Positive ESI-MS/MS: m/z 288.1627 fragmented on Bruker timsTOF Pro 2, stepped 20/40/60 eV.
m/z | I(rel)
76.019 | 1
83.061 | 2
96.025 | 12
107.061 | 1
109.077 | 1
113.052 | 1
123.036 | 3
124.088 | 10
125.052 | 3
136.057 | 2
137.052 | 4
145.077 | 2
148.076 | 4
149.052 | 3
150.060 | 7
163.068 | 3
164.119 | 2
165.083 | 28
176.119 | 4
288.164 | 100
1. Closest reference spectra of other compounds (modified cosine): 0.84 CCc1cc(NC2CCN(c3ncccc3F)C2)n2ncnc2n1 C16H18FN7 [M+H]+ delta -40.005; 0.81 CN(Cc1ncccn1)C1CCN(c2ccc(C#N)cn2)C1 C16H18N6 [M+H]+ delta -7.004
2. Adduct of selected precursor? [M+H]+
3. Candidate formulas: C15H18FN5 (+2.8 ppm), C7H22FN7O2S (+5.1 ppm), C9H20F3N5O2 (-5.2 ppm), C11H24ClF2N3O (-7.6 ppm), C12H24F3NOS (+8.2 ppm); 13 CHNOPSFCl formulas within 10 ppm
4. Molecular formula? C15H18FN5
5. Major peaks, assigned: 176.119 C10H14N3+; 165.083 C9H10FN2+; 150.060 C8H7FN2+; 137.052 C7H6FN2+; 125.052 C6H6FN2+; 124.088 C6H10N3+; 123.036 C6H4FN2+; 96.025 C5H3FN+
6. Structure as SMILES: Cc1cc(NC2CCN(c3ncccc3F)C2)nc(C)n1
